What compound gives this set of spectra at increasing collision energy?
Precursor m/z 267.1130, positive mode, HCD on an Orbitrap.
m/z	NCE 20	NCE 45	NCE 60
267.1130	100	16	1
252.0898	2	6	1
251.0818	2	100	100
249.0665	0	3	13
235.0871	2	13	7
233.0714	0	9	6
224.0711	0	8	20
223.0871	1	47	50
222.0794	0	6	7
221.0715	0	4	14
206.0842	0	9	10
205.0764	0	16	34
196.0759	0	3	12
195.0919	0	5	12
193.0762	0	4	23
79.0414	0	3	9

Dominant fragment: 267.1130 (C16H15N2O2+) at low energy, 251.0818 (C15H11N2O2+) at high energy.
{"adduct": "[M+H]+", "fragments": "251.0818 C15H11N2O2+, 235.0871 C15H11N2O+, 224.0711 C14H10NO2+, 223.0871 C14H11N2O+, 221.0715 C14H9N2O+, 205.0764 C14H9N2+, 196.0759 C13H10NO+, 195.0919 C13H11N2+", "formula": "C16H14N2O2", "smiles": "c1ncccc1C(C#N)=Cc1ccc(OC)c(OC)c1"}
